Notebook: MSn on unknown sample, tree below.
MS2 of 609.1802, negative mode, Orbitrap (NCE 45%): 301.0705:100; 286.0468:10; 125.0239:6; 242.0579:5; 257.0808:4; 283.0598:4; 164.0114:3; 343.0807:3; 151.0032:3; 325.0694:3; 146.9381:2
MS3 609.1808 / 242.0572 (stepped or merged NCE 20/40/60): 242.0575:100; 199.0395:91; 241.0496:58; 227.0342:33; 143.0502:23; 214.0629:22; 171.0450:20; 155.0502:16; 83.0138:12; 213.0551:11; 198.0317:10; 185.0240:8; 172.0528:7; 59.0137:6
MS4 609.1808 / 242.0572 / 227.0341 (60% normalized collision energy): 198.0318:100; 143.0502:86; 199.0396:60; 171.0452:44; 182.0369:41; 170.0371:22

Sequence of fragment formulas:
C28H33O15-, minus C14H23O11 gives C14H10O4-, minus CH3 gives C13H7O4-
ADDUCT: [M-H]-
FORMULA: C28H34O15
NP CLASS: Shikimates and Phenylpropanoids > Flavonoids > Flavanones
NAME: Neohesperidin
SMILES: COc1ccc(C2CC(=O)c3c(O)cc(OC4OC(CO)C(O)C(O)C4OC4OC(C)C(O)C(O)C4O)cc3O2)cc1O
